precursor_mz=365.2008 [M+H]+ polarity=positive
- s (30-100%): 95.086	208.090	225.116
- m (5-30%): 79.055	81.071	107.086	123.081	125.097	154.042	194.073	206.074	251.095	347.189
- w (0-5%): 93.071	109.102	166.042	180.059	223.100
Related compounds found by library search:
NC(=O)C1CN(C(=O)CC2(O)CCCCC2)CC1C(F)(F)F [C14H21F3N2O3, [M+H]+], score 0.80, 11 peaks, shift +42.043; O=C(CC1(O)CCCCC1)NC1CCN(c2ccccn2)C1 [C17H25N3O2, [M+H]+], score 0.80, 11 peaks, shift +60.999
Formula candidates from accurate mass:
C12H27F3N4O5 (+0.5 ppm), C23H25FN2O (-4.3 ppm), C20H29ClN2O2 (+4.9 ppm); 49 CHNOPSFCl formulas within 10 ppm
Molecular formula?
C20H29ClN2O2
Inferred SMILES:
Cc1ccc(Cl)cc1N1CCC(CNC(=O)CC2CCCCC2O)C1
Instrument:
Bruker timsTOF Pro 2
Which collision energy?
40 eV
CCS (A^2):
189.6
